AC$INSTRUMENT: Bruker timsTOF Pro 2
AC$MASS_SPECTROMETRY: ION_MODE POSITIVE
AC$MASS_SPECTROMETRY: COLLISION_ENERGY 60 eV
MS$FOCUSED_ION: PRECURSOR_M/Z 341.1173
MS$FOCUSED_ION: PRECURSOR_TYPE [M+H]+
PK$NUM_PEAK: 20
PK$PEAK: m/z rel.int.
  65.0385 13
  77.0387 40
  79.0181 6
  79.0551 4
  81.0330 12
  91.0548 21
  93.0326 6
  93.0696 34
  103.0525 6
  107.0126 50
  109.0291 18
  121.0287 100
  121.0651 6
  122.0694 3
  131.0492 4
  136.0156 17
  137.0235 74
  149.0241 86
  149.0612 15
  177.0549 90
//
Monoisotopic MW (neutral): 340.1093. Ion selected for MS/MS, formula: C15H21N2O5S+. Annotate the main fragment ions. 177.0549 C10H9O3+; 149.0241 C8H5O3+; 137.0235 C7H5O3+; 121.0287 C7H5O2+; 107.0126 C6H3O2+; 93.0696 C7H9+; 91.0548 C7H7+; 77.0387 C6H5+. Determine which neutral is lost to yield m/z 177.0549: C5H12N2O2S. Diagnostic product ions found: 77.0387 = phenyl. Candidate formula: C15H20N2O5S. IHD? 7. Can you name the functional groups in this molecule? amide, sulfonamide, benzene ring, piperazine. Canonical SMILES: CS(=O)(=O)N1CCN(C(=O)c2ccc3c(c2)OCCCO3)CC1.
